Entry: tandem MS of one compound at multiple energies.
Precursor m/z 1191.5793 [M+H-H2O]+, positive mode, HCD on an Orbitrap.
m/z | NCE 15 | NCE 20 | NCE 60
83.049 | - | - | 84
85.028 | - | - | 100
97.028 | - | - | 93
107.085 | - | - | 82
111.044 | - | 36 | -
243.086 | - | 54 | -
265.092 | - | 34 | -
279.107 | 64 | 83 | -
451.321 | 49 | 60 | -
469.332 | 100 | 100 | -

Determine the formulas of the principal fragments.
279.107 C11H19O8+; 265.092 C10H17O8+; 243.086 C11H15O6+; 97.028 C5H5O2+; 85.028 C4H5O2+
Proposed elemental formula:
C57H92O27
How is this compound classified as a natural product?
Terpenoids > Triterpenoids > Oleanane triterpenoids
Best-matching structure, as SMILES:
CC1OC(OC2C(OC(=O)C34CCC(C)(C)CC3C3=CCC5C6(C)CC(O)C(OC7OC(CO)C(O)C(O)C7O)C(C)(CO)C6C(O)CC5(C)C3(C)CC4)OCC(O)C2O)C(O)C(O)C1OC1OCC(O)C(OC2OCC(O)(CO)C2O)C1O
Library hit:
Butyroside A
